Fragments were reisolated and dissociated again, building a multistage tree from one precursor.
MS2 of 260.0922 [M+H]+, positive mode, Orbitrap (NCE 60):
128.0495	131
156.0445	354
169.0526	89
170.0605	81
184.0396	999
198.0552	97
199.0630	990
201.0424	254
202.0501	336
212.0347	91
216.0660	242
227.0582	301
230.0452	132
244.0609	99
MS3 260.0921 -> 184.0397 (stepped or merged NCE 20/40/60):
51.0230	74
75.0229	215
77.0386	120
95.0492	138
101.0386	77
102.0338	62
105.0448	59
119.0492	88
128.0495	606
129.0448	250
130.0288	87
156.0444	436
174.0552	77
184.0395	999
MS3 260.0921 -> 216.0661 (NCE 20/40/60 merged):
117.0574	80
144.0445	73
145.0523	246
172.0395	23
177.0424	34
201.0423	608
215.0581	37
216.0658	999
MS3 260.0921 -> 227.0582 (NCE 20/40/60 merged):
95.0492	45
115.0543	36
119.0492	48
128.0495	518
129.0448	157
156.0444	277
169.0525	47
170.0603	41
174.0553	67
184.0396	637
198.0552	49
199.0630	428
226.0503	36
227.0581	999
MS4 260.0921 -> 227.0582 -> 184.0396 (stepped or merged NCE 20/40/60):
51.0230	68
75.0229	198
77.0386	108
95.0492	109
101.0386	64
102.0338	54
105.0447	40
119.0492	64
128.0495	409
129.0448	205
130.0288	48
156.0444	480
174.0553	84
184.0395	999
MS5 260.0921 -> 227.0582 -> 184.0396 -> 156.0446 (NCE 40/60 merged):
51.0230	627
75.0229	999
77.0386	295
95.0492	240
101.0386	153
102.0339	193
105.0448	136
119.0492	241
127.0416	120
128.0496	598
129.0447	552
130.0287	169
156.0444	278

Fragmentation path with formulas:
C14H14NO4+ -(C3H8O2)-> C11H6NO2+
C14H14NO4+ -(C2H4O)-> C12H10NO3+
C14H14NO4+ -(CH5O)-> C13H9NO3+ -(C2H3O)-> C11H6NO2+ -(CO)-> C10H6NO+
formula: C14H13NO4
smiles: COc1ccc2c(OC)c3ccoc3nc2c1OC
name: Skimmianine
main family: Rutaceae
